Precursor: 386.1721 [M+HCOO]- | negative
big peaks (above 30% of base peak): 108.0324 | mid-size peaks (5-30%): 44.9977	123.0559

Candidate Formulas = C19H23N3O3 (-0.1 ppm), C12H23N9OS (-2.1 ppm), C14H24ClN7O (+2.4 ppm); 20 CHNOPSFCl formulas within 5 ppm
Formula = C19H23N3O3
Fragments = 123.0559 C6H7N2O-, 108.0324 C5H4N2O-
Groups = methoxy; urea; benzene ring; pyridine
Smiles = COc1ccc(NC(=O)NC(CC2CCOC2)c2ccccc2)cn1
Instrument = Orbitrap ID-X
Collision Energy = 60% (normalized)
